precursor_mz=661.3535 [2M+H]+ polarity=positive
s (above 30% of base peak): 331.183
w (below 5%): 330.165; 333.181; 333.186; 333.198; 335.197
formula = C19H23FN2O2
instrument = Bruker timsTOF Pro 2
collision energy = 20 eV
ccs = 251.6
